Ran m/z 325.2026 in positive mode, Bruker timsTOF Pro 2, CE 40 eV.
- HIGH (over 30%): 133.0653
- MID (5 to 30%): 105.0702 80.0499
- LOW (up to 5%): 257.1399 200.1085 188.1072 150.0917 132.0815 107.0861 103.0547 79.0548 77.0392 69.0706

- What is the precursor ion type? [M+H]+
- Formula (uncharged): C19H24N4O
- Assigned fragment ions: 150.0917 C9H12NO+; 133.0653 C9H9O+; 105.0702 C8H9+; 103.0547 C8H7+; 79.0548 C6H7+
- Compound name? 5-(4-ethylbenzoyl)-3-(3-methylcyclobutyl)-3H,4H,5H,6H,7H-[1,2,3]triazolo[4,5-c]pyridine
- Suggested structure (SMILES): CCc1ccc(C(=O)N2CCc3nnn(C4CC(C)C4)c3C2)cc1
